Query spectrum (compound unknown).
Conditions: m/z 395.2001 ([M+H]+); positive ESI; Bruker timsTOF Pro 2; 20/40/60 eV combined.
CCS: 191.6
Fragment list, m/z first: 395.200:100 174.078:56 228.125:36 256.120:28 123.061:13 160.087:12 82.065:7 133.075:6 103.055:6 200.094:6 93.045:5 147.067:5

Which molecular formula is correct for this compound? C21H23FN6O. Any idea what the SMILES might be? c1(F)ccccc1CCNC(=O)C1CCN(c2cncc(-n3cccn3)n2)CC1. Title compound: N-[2-(2-fluorophenyl)ethyl]-1-[6-(1H-pyrazol-1-yl)pyrazin-2-yl]piperidine-4-carboxamide.
